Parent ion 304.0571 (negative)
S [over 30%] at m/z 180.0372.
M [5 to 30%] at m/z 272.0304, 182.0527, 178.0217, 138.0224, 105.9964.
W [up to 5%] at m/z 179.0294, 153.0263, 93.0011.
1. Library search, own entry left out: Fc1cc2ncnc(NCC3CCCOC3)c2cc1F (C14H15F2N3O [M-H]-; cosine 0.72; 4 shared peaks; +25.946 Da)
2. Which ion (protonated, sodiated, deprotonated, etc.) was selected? [M-H]-
3. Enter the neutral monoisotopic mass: 305.0646
4. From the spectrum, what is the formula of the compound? C11H13F2N3O3S
5. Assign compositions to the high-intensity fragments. 272.0304 C10H8F2N3O2S-; 180.0372 C8H4F2N3-; 138.0224 C3H8NO3S-
6. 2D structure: COCCS(=O)(=O)NCc1nc2c(F)c(F)ccc2[nH]1
7. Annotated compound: N-[(4,5-difluoro-1H-1,3-benzodiazol-2-yl)methyl]-2-methoxyethane-1-sulfonamide
8. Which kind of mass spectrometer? Orbitrap ID-X
9. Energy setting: 30% (normalized)
